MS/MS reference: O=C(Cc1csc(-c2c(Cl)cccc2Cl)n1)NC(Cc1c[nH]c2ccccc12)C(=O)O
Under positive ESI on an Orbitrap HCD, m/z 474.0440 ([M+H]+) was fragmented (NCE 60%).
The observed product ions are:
Tall (above 30% of base peak): 70.9948, 132.0806, 146.0599, 159.0915, 241.9589 | Medium (5-30%): 44.9793, 118.0650, 130.0650, 142.0651, 144.0807, 170.0599, 171.9715, 188.0704, 206.0837, 259.9694, 269.9538
